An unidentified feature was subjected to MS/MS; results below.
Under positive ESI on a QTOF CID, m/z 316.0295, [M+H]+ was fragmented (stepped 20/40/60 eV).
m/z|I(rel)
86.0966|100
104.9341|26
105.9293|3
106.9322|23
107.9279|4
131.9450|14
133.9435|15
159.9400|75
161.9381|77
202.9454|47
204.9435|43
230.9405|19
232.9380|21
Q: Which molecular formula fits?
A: C11H14BrN3O3
Q: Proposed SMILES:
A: CCN(C(=O)Cn1cc(Br)c(=O)[nH]c1=O)C1CC1
